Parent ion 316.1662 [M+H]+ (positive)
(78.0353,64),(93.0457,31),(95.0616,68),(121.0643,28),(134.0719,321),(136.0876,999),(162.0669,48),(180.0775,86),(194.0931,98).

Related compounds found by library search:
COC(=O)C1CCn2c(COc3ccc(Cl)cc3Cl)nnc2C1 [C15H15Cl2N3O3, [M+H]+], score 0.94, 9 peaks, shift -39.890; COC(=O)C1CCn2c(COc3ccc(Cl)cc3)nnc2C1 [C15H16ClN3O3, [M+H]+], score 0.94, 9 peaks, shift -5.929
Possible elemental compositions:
C17H21N3O3 (+2.0 ppm), C15H23F2N3S (+2.7 ppm), C14H28ClF2NS (-3.1 ppm); 34 CHNOPSFCl formulas within 10 ppm
Candidate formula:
C17H21N3O3
Enter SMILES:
CCc1ccccc1OCc1nnc2n1CCC(C(=O)OC)C2
Instrument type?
Bruker timsTOF Pro 2
CE:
60 eV
Collision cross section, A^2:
175.6
